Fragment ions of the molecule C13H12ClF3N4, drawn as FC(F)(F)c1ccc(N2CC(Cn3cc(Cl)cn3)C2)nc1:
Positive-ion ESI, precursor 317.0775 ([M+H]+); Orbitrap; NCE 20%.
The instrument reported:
(155.037,4)
(175.048,4)
(215.079,26)
(317.078,100)
